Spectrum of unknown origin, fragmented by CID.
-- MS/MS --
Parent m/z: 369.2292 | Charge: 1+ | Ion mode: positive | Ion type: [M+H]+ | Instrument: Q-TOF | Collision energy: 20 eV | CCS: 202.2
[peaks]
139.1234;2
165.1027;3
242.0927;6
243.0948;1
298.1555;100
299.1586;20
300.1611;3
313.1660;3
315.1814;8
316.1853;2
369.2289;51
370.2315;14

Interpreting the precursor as [M+H]+ gives M = 369.2292 - 1.0073, i.e. 368.2219 Da.
Mass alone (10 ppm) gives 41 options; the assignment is C21H28N4O2, error +1.9 ppm, RDBE 10.
Explaining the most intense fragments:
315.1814 C17H23N4O2+, loss of C4H6
298.1555 C17H20N3O2+, loss of C4H9N
242.0927 C13H12N3O2+, loss of C8H17N
Substructures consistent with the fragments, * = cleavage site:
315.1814 *NC(=O)c1ccc(C)c(NC(=O)c2cnn(C(C)CC)c2C)c1
298.1555 *C(=O)c1ccc(C)c(NC(=O)c2cnn(C(C)CC)c2C)c1
242.0927 *C(=O)c1ccc(C)c(NC(=O)c2cnn(*)c2C)c1
Result: 1-(butan-2-yl)-N-{5-[(cyclopropylmethyl)carbamoyl]-2-methylphenyl}-5-methyl-1H-pyrazole-4-carboxamide | C21H28N4O2 | n1cc(C(=O)Nc2cc(C(=O)NCC3CC3)ccc2C)c(C)n1C(C)CC
